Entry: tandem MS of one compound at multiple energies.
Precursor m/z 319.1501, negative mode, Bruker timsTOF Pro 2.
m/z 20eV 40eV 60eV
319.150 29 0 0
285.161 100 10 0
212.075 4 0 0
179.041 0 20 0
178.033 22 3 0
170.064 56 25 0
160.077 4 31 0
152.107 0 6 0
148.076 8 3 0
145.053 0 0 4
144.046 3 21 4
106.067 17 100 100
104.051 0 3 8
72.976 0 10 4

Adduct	[M-H]-
Fragments	179.041 C9H9NOS-, 178.033 C9H8NOS-, 170.064 C8H12NOS-, 106.067 C7H8N-, 72.976 C2HOS-
Formula	C17H24N2O2S
Smiles	Cc1ccc(NC(=O)CSCC(=O)NC2CCCC2C)cc1
